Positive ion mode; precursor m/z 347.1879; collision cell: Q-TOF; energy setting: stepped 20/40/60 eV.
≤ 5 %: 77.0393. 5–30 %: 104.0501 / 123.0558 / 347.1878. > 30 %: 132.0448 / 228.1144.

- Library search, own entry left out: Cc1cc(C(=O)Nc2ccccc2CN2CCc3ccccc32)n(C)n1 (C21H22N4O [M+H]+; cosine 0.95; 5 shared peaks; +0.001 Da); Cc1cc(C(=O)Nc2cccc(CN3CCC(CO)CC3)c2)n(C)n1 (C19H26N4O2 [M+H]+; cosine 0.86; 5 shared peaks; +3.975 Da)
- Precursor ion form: [M+H-H2O]+
- Which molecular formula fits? C21H24N4O2
- Annotated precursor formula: C21H23N4O+
- Product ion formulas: 228.1144 C13H14N3O+, 132.0448 C8H6NO+, 104.0501 C7H6N+, 77.0393 C6H5+
- Which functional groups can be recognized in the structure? amide; tertiary amine; benzene ring; indole
- Structure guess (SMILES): CCN(CC(=O)Nc1cccc(NC(C)=O)c1)Cc1ccc2[nH]ccc2c1
